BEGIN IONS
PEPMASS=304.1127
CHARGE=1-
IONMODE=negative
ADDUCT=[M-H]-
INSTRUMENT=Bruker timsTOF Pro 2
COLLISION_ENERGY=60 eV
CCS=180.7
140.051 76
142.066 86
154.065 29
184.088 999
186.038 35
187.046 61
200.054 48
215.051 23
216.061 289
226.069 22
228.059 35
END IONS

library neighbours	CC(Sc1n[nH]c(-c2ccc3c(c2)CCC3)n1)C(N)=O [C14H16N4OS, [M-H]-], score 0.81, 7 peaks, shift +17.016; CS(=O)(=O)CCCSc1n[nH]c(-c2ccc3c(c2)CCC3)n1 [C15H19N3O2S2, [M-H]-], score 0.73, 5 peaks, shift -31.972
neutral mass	305.1198
formula	C15H19N3O2S
fragments	228.059 C12H10N3S-; 216.061 C11H10N3S-; 184.088 C11H10N3-
smiles	C(OC)C(O)CSc1n[nH]c(-c2ccc3c(c2)CCC3)n1
